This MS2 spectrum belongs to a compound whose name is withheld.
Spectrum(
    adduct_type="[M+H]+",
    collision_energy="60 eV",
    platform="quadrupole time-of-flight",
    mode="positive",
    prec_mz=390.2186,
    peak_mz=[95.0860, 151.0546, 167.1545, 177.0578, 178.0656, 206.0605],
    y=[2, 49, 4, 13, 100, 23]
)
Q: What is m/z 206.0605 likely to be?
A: C14H8NO+
Q: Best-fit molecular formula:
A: C24H27N3O2
Q: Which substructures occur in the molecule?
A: amide, nitrile, benzene ring
Q: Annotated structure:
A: CNC(=O)CC1(CNC(=O)c2ccccc2-c2ccccc2C#N)CCCCC1
